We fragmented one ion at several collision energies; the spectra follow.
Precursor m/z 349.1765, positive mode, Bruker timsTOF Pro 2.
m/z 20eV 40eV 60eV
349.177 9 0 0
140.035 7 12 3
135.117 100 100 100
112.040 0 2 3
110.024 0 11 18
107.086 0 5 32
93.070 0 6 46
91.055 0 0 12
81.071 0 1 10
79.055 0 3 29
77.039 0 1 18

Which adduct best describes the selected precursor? [M+H]+. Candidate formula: C18H24N2O5. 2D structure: COC(=O)c1ncoc1COCC(=O)NC12CC3CC(CC(C3)C1)C2. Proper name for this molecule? methyl 5-({[(adamantan-1-yl)carbamoyl]methoxy}methyl)-1,3-oxazole-4-carboxylate.
